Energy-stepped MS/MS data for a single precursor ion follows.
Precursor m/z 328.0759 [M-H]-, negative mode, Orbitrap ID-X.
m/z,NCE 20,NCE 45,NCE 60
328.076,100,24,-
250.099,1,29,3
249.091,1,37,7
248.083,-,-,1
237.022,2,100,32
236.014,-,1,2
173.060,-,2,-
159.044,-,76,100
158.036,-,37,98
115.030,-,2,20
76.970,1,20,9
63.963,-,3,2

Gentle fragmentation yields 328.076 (C16H14N3O3S-) as the main ion, while stronger fragmentation makes 159.044 (C8H5N3O-) the main ion.
1. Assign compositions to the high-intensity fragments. 250.099 C15H12N3O-, 249.091 C15H11N3O-, 237.022 C9H7N3O3S-, 159.044 C8H5N3O-, 158.036 C8H4N3O-, 115.030 C7H3N2-, 76.970 CHO2S-
2. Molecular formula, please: C16H15N3O3S
3. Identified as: N-(3-benzyl-4-oxo-3,4-dihydroquinazolin-6-yl)methanesulfonamide
4. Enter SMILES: CS(=O)(=O)Nc1ccc2ncn(Cc3ccccc3)c(=O)c2c1
